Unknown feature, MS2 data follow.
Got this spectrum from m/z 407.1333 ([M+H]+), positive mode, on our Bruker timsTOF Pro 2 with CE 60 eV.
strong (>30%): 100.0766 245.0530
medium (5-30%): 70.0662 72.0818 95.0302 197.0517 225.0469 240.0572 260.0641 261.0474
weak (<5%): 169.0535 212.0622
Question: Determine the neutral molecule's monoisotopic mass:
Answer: 406.1253
Question: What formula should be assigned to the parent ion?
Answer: C19H18F3N4O3+
Question: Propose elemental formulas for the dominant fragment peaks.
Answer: 100.0766 C5H10NO+, 72.0818 C4H10N+, 70.0662 C4H8N+
Question: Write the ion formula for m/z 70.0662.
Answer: C4H8N+
Question: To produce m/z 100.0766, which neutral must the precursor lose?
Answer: C14H8F3N3O2
Question: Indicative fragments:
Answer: 100.0766 = methylene-morpholinium
Question: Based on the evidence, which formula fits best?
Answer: C19H17F3N4O3
Question: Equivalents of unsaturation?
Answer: 12
Question: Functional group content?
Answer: tertiary amine, benzene ring, pyridine, morpholine, trifluoromethyl
Question: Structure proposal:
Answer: C1CN(C)CC(c2nc(-c3ccc(Oc4ccccc4C(F)(F)F)nc3)no2)O1
